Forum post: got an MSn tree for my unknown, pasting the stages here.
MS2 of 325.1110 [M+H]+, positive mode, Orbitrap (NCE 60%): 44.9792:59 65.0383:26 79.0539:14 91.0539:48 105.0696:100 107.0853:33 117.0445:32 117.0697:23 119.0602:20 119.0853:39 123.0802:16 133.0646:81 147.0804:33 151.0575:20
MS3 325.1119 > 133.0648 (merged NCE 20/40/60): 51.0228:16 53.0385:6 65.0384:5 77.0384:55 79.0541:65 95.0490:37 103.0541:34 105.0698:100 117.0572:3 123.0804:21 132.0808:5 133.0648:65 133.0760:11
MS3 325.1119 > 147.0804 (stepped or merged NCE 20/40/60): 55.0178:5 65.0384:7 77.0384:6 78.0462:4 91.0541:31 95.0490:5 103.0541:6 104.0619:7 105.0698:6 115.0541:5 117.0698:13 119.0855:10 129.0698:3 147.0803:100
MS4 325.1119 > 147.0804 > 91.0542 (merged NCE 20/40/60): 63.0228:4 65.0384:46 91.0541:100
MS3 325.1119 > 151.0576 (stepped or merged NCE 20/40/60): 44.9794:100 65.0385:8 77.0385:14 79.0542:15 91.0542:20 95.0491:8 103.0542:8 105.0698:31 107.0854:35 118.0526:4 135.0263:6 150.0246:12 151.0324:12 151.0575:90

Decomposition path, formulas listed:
C17H17N4OS+ -(C8H8N4S)-> C9H9O+
C17H17N4OS+ -(C7H6N4S)-> C10H11O+ -(C3H4O)-> C7H7+
C17H17N4OS+ -(C8H6N4O)-> C9H11S+
{"formula": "C17H16N4OS", "smiles": "Cc1ccc(C)c(C(=O)CSc2nnnn2-c2ccccc2)c1"}
